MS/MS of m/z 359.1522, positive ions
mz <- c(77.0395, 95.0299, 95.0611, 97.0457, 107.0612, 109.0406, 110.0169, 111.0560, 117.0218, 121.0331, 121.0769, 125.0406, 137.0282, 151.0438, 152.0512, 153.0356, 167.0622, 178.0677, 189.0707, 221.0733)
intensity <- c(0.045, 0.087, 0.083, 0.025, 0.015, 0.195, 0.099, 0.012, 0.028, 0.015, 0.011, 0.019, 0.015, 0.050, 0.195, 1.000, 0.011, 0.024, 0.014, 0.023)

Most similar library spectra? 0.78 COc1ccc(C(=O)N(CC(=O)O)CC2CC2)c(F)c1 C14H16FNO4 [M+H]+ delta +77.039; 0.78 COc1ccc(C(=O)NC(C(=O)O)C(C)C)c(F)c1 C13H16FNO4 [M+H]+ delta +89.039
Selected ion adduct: [M+H]+
State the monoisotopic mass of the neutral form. 358.1441
What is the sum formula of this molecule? C18H19FN4O3
Peak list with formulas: 95.0299 C6H4F+
What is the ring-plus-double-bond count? 11
Molecular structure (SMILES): COc1ccc(-c2nnc(C3CCCOC3c3cnn(C)c3)o2)c(F)c1
Instrument: Bruker timsTOF Pro 2
Which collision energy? 60 eV
CCS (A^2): 182.0
